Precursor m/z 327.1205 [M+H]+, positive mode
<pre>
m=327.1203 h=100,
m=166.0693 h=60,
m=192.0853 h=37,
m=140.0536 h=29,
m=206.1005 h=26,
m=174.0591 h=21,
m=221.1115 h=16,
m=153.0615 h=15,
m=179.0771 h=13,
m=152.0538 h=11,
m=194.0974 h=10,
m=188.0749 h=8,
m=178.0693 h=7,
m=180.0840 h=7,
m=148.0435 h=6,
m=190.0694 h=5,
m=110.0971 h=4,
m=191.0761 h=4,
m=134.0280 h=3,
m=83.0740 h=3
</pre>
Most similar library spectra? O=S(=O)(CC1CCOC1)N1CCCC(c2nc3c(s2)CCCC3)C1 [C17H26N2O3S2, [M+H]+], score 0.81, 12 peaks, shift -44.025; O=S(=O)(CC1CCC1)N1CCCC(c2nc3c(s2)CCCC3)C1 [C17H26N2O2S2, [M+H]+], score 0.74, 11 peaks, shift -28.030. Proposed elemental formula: C15H22N2O2S2. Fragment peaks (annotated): 206.1005 C12H16NS+; 192.0853 C11H14NS+; 174.0591 C7H12NO2S+; 166.0693 C9H12NS+; 140.0536 C7H10NS+. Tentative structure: O=S(=O)(C1CC1)N1CCCC(c2nc3c(s2)CCCC3)C1. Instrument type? Bruker timsTOF Pro 2. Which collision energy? 40 eV. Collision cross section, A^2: 170.4.
